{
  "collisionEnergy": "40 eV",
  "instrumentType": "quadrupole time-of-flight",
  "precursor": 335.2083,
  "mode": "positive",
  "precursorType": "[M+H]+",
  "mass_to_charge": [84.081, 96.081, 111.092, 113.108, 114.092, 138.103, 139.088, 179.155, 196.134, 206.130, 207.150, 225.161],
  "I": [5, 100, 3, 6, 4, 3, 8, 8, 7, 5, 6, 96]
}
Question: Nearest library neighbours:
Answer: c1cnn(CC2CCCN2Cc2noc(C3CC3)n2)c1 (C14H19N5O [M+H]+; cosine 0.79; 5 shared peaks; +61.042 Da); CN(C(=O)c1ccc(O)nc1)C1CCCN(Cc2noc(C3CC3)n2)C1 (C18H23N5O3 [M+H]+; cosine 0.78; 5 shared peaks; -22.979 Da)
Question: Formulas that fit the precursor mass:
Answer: C17H26N4O3 (+1.6 ppm), C15H28F2N4S (+2.2 ppm), C12H26F4N4O2 (+5.5 ppm); 21 CHNOPSFCl formulas within 10 ppm
Question: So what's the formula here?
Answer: C17H26N4O3
Question: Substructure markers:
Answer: 84.081 = tetrahydropyridinium (piperidine type)
Question: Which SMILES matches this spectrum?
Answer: O=C(NC1CCCN(Cc2noc(C3CC3)n2)C1)C1(O)CCCC1
